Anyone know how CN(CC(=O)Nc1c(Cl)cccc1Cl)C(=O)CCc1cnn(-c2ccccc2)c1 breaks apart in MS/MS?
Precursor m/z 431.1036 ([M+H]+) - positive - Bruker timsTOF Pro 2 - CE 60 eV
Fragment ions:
**SMALL [below 5%]** 103.0551, 140.0502 [C10H6N+], 142.0532 [C9H6N2+], 156.0692, 171.0924 [C11H11N2+]
**MEDIUM [5-30%]** 77.0389 [C6H5+], 104.0503, 117.0586, 128.0506 [C9H6N+], 130.0660, 144.0815, 145.0770
**LARGE [above 30% of base peak]** 157.0769 [C10H9N2+], 199.0872 [C12H11N2O+]
